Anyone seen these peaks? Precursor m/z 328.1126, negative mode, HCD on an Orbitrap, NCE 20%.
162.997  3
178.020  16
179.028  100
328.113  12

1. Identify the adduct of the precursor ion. [M-H]-
2. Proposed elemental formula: C17H19N3O2S
3. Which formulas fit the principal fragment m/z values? 179.028 C8H7N2OS-; 178.020 C8H6N2OS-; 162.997 C7H3N2OS-
4. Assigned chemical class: Benzimidazoles
5. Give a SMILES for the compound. COc1ccc2nc(SCc3ncc(C)c(OC)c3C)[nH]c2c1
6. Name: Ufiprazole
